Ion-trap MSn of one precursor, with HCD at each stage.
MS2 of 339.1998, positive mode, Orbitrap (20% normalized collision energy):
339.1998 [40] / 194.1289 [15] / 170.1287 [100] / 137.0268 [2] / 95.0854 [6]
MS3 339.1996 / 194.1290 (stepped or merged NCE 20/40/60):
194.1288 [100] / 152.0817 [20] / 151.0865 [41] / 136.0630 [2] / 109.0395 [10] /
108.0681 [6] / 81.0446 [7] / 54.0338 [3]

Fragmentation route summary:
C14H26F3N4O2+, minus C4H10F3NO gives C10H16N3O+
ADDUCT: [M+H]+
FORMULA: C14H25F3N4O2
SMILES: CN1CCN(C)C(CNC(=O)N2CCC(O)(C(F)(F)F)CC2)C1
